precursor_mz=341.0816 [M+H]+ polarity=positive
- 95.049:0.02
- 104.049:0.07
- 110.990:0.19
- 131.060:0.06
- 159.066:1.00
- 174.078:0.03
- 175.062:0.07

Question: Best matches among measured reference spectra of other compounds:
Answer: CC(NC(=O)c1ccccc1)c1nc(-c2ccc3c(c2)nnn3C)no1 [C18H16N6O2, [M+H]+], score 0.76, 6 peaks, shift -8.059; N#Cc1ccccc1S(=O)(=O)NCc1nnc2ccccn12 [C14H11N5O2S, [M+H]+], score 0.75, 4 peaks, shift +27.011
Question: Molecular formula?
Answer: C15H12N6O2S
Question: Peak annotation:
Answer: 174.078 C8H8N5+; 110.990 C5H3OS+
Question: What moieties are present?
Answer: amide; benzene ring; thiophene
Question: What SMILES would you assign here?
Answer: Cn1nnc2ccc(-c3noc(CNC(=O)c4cccs4)n3)cc21
Question: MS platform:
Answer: Orbitrap ID-X
Question: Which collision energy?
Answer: NCE 60
